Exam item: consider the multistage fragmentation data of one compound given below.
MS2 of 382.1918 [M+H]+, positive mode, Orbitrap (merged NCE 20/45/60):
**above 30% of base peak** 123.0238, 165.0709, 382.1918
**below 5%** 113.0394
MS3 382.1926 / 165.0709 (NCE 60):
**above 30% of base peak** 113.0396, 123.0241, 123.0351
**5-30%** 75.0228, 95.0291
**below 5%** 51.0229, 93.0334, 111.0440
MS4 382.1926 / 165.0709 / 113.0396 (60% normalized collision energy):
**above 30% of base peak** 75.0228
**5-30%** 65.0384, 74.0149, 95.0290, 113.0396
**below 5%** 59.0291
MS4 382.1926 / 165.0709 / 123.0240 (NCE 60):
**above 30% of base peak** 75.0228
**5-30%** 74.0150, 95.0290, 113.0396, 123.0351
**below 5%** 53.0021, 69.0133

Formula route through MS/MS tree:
C22H25FN3O2+, minus C12H15N3O gives C10H10FO+, minus C4H4 gives C6H6FO+
C22H25FN3O2+, minus C12H15N3O gives C10H10FO+, minus C3H6 gives C7H4FO+
Give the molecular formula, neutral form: C22H24FN3O2. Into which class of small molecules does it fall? Organooxygen compounds / Carbonyl compounds. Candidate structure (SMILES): O=C(CCCN1CCC(n2c(=O)[nH]c3ccccc32)CC1)c1ccc(F)cc1. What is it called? Benperidol.
